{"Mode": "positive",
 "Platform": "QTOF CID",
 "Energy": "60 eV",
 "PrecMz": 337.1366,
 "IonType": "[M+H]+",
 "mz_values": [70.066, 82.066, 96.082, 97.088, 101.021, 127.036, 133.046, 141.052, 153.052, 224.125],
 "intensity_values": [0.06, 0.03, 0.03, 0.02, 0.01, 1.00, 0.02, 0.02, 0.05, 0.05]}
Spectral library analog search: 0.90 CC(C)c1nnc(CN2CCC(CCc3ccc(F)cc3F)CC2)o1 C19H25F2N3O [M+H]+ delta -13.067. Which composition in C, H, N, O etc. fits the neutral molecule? C17H18F2N2O3. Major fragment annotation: 224.125 C13H16F2N+, 153.052 C9H7F2+, 127.036 C7H5F2+, 96.082 C6H10N+, 70.066 C4H8N+. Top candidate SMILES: O=C(O)c1coc(CN2CCC(Cc3c(F)cccc3F)CC2)n1.
